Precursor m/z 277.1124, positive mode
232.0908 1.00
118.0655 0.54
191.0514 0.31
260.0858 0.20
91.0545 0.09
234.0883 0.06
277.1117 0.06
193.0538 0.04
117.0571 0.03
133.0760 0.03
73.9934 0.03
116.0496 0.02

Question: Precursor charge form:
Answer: [M+H]+
Question: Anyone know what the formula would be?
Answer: C13H16N4OS
Question: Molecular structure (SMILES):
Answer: CCC(Sc1nnc(-c2ccc(C)cc2)[nH]1)C(N)=O
Question: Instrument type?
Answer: Bruker timsTOF Pro 2
Question: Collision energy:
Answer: 20/40/60 eV combined
Question: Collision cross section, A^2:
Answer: 163.8
